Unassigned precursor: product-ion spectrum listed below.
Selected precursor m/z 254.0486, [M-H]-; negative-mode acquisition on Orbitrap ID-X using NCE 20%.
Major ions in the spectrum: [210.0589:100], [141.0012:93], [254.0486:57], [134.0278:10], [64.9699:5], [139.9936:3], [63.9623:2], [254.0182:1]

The [M-H]- assignment implies a neutral mass of 254.0486 + 1.0073 = 255.0559 Da.
Mass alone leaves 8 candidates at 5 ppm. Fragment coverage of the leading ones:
C6H14ClN5O2S +0.8 ppm, 53%
C12H6FN5O +0.9 ppm, 5%
C11H13NO4S -2.6 ppm, 100%
C9H7F2N5O2 -3.5 ppm, 52%
Formula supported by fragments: C11H13NO4S, -2.6 ppm, RDBE 6.
Subformula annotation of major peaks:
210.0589 C10H12NO2S-, loss of carbon dioxide (CO2)
141.0012 C6H5O2S-, loss of C5H7NO2
134.0278 C4H8NO2S-, loss of C7H4O2
64.9699 HO2S-, loss of C11H11NO2
Explained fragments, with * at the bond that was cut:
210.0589 *c1ccc(S(=O)(=O)N2CCCC2)cc1
141.0012 *c1ccc(S(*)(=O)=O)cc1
134.0278 *S(=O)(=O)N1CCCC1
In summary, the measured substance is O=C(O)c1ccc(S(=O)(=O)N2CCCC2)cc1, of composition C11H13NO4S.
